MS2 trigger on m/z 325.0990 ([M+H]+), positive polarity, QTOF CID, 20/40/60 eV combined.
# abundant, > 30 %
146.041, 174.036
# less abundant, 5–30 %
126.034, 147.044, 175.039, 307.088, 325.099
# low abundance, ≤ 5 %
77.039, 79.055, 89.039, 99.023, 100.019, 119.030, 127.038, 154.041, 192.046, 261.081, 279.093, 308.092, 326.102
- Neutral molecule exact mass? 324.0910
- PRECURSOR_FORMULA: C18H14FN2O3+
- Product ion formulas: 307.088 C18H12FN2O2+; 174.036 C10H5FNO+; 146.041 C9H5FN+
- The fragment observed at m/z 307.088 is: C18H12FN2O2+
- Which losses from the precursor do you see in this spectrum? H2O (water) to 307.088
- Key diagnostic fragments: 77.039 = phenyl
- Top-ranked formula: C18H13FN2O3
- Calc. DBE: 13
- What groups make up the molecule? carboxylic acid, amide, benzene ring, pyridine, aryl fluoride
- Can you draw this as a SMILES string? O=C(O)Cc1cccc(NC(=O)c2cc(F)cc3cccnc23)c1
